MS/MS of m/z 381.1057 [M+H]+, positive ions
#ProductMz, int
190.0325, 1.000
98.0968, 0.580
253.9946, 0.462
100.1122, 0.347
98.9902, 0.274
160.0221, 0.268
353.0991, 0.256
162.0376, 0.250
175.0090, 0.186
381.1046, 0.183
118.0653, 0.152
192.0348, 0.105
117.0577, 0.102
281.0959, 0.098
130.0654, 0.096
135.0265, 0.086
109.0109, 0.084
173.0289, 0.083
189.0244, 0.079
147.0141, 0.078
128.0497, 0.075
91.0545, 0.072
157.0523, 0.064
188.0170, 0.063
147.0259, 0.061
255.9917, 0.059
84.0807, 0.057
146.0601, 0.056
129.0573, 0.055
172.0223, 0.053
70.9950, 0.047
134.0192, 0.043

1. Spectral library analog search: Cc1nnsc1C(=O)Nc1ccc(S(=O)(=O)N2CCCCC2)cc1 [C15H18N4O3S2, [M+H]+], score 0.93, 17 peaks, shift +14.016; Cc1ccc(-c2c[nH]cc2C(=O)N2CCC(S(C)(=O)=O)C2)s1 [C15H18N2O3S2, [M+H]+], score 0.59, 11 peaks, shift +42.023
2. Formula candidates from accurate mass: C16H20N4O3S2 (+1.9 ppm), C12H16F3N6O3P (+2.8 ppm), C11H22ClFN2O9 (-3.6 ppm), C10H16F4N4O7 (+7.7 ppm); 164 CHNOPSFCl formulas within 10 ppm
3. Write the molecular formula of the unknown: C16H20N4O3S2
4. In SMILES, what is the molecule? Cc1nnsc1C(=O)Nc1ccc(S(=O)(=O)N2CCC(C)CC2)cc1
5. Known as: 4-methyl-N-{4-[(4-methylpiperidin-1-yl)sulfonyl]phenyl}-1,2,3-thiadiazole-5-carboxamide
6. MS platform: Bruker timsTOF Pro 2
7. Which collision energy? stepped 20/40/60 eV
8. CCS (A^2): 194.9
